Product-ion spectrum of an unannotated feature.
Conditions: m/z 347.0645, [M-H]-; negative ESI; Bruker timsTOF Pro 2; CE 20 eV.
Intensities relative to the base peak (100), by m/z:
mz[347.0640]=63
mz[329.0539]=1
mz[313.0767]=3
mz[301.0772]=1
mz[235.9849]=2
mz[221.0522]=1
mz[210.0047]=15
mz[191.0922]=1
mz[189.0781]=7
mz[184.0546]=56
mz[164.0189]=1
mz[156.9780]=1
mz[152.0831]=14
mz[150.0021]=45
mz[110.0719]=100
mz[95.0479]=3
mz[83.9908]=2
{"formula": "C15H16N4O2S2", "smiles": "Cc1cc(NC(=O)CSCc2cc(-c3cccs3)on2)n(C)n1", "name": "N-(1,3-dimethyl-1H-pyrazol-5-yl)-2-({[5-(thiophen-2-yl)-1,2-oxazol-3-yl]methyl}sulfanyl)acetamide"}
